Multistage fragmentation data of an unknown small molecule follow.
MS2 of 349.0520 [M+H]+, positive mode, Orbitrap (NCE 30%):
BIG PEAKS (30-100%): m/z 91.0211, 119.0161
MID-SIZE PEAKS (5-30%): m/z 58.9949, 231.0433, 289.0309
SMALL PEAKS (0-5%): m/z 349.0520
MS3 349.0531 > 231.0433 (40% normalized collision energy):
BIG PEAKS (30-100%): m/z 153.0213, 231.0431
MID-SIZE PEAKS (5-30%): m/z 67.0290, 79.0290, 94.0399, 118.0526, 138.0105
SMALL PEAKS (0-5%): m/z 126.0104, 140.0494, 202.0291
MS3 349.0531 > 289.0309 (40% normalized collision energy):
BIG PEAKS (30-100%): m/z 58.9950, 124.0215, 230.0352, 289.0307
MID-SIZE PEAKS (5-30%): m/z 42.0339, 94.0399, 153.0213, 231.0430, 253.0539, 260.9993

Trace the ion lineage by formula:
C15H14ClN4O2S+ -(C4H6O2S)-> C11H8ClN4+
C15H14ClN4O2S+ -(C2H4O2)-> C13H10ClN4S+
{"formula": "C15H13ClN4O2S", "smiles": "COC(=O)C(C)Sc1ccc2nnc(-c3ccc(Cl)cc3)n2n1"}
